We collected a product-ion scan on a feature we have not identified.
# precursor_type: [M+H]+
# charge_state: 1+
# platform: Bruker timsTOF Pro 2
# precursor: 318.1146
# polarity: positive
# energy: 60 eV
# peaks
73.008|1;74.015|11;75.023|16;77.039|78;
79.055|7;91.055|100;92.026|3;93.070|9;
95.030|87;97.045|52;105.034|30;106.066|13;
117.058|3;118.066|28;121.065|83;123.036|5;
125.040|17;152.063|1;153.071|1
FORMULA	C17H16FNO4
SMILES	c1(OCC(=O)NC(C(=O)OC)c2ccccc2)ccccc1F
